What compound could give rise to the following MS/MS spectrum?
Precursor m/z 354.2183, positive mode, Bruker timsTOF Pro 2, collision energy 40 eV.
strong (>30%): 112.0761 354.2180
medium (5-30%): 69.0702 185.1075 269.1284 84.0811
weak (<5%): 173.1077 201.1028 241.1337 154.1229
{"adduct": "[M+H]+", "formula": "C21H27N3O2", "smiles": "Cc1nn(-c2ccccc2)c(C)c1C1OCCC1C(=O)N1CCCCC1", "name": "1-[(2S,3S)-2-(3,5-dimethyl-1-phenyl-1H-pyrazol-4-yl)oxolane-3-carbonyl]piperidine"}
